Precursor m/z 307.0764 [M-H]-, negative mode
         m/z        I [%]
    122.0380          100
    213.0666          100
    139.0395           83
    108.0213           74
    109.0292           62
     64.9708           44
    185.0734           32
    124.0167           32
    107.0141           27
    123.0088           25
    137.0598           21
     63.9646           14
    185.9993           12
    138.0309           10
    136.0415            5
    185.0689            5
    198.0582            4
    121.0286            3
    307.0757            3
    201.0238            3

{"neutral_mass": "308.0831", "formula": "C14H16N2O4S", "precursor_ion": "C14H15N2O4S-", "name": "3,4-dimethoxy-N-[(pyridin-4-yl)methyl]benzene-1-sulfonamide", "smiles": "COc1ccc(S(=O)(=O)NCc2ccncc2)cc1OC", "instrument": "Bruker timsTOF Pro 2", "collision_energy": "40 eV", "ccs": "173.2"}
